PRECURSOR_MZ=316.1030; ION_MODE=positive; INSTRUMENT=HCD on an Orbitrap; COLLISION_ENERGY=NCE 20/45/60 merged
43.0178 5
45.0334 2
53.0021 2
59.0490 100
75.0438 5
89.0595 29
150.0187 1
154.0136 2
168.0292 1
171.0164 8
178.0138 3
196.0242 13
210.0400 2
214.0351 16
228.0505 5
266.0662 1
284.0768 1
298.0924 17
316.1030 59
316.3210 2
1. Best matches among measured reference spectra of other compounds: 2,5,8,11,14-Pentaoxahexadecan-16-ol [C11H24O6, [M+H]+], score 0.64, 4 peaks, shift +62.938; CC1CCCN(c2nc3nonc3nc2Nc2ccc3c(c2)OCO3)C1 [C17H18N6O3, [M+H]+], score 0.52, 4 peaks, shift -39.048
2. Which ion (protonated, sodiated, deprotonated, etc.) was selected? [M+H]+
3. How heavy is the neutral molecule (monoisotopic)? 315.0954
4. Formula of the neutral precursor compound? C13H17NO8
5. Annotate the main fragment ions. 298.0924 C13H16NO7+; 214.0351 C8H8NO6+; 196.0242 C8H6NO5+; 89.0595 C4H9O2+; 59.0490 C3H7O+
6. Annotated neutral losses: H2O (water) to 298.0924
7. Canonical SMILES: COC(=O)c1c(OC)c(=O)c(C(=O)O)cn1CC(OC)OC
